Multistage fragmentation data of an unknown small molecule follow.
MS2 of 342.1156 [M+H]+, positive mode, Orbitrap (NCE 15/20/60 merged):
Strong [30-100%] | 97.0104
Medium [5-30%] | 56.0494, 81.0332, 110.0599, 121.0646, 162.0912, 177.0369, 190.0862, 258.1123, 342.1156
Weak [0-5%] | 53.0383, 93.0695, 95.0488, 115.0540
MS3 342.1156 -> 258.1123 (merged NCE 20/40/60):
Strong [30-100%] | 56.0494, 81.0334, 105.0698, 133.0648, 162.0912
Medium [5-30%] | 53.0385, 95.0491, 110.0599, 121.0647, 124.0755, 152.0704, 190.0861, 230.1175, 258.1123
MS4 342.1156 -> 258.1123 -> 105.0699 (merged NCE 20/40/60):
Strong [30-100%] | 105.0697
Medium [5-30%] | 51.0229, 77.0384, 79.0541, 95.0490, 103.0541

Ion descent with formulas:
C19H20NO3S+ -(C4H4S)-> C15H16NO3+ -(C7H7NO3)-> C8H9+
Question: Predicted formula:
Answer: C19H19NO3S
Question: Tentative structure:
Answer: CC(Oc1ccccc1)C(=O)N(Cc1ccoc1)Cc1cccs1
